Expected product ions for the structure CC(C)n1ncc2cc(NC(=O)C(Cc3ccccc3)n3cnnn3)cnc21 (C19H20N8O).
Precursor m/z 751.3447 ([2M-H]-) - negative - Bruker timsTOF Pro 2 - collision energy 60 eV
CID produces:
peak 69.0196 / 11 CHN4-; peak 305.1397 / 100 C18H17N4O-; peak 347.1635 / 6; peak 375.1674 / 16 C19H19N8O-
